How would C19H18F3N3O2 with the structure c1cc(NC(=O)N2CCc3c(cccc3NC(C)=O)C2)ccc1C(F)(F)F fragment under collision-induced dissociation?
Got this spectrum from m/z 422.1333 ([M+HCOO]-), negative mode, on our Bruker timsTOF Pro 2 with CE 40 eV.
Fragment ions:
Ion m/z  rel. int. [%]  Annotation
145.077  2  C9H9N2-
160.037  100  C7H5F3N-
186.017  3  C8H3F3NO-
187.089  3
189.104  12
215.083  9  C12H11N2O2-
291.108  4
333.120  15
333.134  2
376.130  4  C19H17F3N3O2-
